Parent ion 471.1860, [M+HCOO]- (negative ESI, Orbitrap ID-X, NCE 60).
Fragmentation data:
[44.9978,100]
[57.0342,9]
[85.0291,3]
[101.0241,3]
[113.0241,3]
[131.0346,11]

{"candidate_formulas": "C14H27FN6O8 (+0.8 ppm), C15H26ClF3N8O (+1.8 ppm), C21H30O9 (-2.8 ppm), C23H32F2OS2 (+3.6 ppm); 73 CHNOPSFCl formulas within 5 ppm", "formula": "C21H30O9", "fragments": "131.0346 C5H7O4-; 85.0291 C4H5O2-; 57.0342 C3H5O-; 44.9978 CHO2-", "class": "Lipids and lipid-like molecules > Prenol lipids > Sesquiterpenoids", "smiles": "C1(C(=C)C(=O)OC)C(OC(=O)C(=C)C(O)CO)CC2(C)C(O)CCC(C=O)C2C1O"}
